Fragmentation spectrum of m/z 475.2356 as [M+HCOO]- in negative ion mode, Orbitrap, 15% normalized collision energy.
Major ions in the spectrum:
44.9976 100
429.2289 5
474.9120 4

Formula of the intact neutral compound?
C26H30N4O2
Looking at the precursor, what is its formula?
C27H31N4O4-
SMILES:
Cc1cc(C)cc(Oc2cc(N3CCC(C(=O)NCCc4ccccc4)CC3)ncn2)c1
